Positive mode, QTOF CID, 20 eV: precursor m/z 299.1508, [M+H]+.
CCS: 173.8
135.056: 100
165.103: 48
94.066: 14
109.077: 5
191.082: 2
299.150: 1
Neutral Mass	298.1430
Candidate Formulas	C8H20ClFN8O (+0.9 ppm), C16H18N4O2 (+1.8 ppm), C11H24FN2O4P (-7.5 ppm), C10H23ClN4O4 (+9.2 ppm); 28 CHNOPSFCl formulas within 10 ppm
Formula	C16H18N4O2
Fragments	165.103 C9H13N2O+; 135.056 C7H7N2O+; 94.066 C6H8N+
Name	3-{[(3-methylpyridin-4-yl)carbamoyl]amino}-N-phenylpropanamide
Smiles	C(CC(=O)Nc1ccccc1)NC(=O)Nc1ccncc1C
